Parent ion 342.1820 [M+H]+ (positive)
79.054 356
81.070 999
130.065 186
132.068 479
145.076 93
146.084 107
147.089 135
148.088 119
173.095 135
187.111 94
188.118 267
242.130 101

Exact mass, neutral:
341.1739
Formula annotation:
C19H23N3O3
Q: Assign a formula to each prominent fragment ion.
188.118 C11H14N3+, 81.070 C6H9+, 79.054 C6H7+
What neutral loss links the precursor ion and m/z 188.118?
C8H10O3
Structure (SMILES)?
Cc1cc(C)n(-c2cccc(NC(=O)C3CCC(C(=O)O)CC3)c2)n1
Best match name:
(1r,4r)-4-{[3-(3,5-dimethyl-1H-pyrazol-1-yl)phenyl]carbamoyl}cyclohexane-1-carboxylic acid
MS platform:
Bruker timsTOF Pro 2
Which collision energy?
60 eV
Collision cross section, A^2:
195.1
